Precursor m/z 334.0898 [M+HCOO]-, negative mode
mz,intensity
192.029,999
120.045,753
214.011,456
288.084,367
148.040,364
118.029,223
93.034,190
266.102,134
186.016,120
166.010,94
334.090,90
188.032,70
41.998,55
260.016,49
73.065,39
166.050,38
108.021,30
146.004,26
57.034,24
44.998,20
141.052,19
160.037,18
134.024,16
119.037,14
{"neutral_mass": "289.0926", "formula": "C13H14F3NO3", "diagnostic_ions": "41.998 = cyanate", "name": "tert-Butyl (3-formyl-5-(trifluoromethyl)phenyl)carbamate", "smiles": "CC(C)(C)OC(=O)Nc1cc(C=O)cc(C(F)(F)F)c1", "instrument": "Orbitrap ID-X", "collision_energy": "stepped or merged NCE 20/30/60"}
